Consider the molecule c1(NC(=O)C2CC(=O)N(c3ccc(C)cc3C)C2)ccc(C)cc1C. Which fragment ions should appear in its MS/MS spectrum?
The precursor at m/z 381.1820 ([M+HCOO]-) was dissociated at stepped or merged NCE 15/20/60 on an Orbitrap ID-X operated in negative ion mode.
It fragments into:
big peaks, 30-100%: [174.092 [C11H12NO-],202.087 [C12H12NO2-],335.176 [C21H23N2O2-]]
mid-size peaks, 5-30%: [120.081 [C8H10N-],156.081 [C11H10N-]]
small peaks, 0-5%: [44.998,158.097 [C11H12N-],184.076 [C12H10NO-]]
